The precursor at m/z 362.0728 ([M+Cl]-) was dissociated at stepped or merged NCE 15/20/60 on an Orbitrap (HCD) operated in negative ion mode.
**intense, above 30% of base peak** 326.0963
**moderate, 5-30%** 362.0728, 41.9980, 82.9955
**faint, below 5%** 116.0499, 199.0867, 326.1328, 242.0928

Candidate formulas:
C17H17N3O2S (-2.3 ppm), C17H14F5N (-3.8 ppm), C11H22ClN3O4S (+4.4 ppm), C10H22N3O5PS (+5.0 ppm); 30 CHNOPSFCl formulas within 5 ppm
Formula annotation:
C17H17N3O2S
Connectivity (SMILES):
O=C(NCCCNC(=O)c1cccs1)c1cc2ccccc2[nH]1
